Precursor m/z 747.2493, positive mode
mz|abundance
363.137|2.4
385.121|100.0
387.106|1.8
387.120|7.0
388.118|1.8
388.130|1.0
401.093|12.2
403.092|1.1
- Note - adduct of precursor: [2M+Na]+
- Monoisotopic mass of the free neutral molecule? 362.1300
- What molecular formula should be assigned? C18H22N2O4S
- Which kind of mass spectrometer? Bruker timsTOF Pro 2
- Which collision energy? 40 eV
- Collision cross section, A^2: 264.3
